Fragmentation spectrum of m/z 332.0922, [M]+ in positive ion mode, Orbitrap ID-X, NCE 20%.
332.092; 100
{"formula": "C20H14NO4+"}
